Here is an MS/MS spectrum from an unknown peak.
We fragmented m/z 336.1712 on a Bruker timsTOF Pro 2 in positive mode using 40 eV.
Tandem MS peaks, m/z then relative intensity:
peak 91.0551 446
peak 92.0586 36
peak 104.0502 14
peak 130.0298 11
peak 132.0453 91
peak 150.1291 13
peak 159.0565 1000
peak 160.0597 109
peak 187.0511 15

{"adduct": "[M+H]+", "neutral_mass": "335.1634", "precursor_ion": "C20H22N3O2+", "diagnostic_ions": "91.0551 = benzyl/tropylium", "formula": "C20H21N3O2", "groups": "amide, benzene ring", "smiles": "CC(C)N(Cc1ccccc1)C(=O)Cn1ncc2ccccc2c1=O"}
